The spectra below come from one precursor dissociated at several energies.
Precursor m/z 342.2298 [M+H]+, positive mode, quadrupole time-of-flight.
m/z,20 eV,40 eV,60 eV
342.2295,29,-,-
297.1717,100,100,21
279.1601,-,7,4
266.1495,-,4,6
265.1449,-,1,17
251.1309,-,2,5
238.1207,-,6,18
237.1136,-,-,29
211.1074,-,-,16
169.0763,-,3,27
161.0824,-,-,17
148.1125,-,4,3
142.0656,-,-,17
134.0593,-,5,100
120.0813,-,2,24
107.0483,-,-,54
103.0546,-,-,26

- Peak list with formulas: 297.1717 C17H21N4O+, 265.1449 C16H17N4+, 237.1136 C14H13N4+, 161.0824 C8H9N4+, 120.0813 C8H10N+, 103.0546 C8H7+
- Chemical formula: C19H27N5O
- What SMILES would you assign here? CN(C)C(CNc1cc(N2CCCC2CO)ncn1)c1ccccc1
